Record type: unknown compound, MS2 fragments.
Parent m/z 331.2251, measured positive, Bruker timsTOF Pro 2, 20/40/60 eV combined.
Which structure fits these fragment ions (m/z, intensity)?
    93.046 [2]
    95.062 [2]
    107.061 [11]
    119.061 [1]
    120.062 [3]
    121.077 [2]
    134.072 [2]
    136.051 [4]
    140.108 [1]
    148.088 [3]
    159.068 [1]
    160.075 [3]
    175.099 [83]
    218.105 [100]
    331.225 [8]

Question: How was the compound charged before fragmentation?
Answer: [M+H]+
Question: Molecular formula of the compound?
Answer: C17H26N6O
Question: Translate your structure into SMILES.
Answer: Cn1ccnc1C(NC(=O)N1CCCC(C)(C)C1)c1nccn1C
Question: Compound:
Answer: N-[bis(1-methyl-1H-imidazol-2-yl)methyl]-3,3-dimethylpiperidine-1-carboxamide
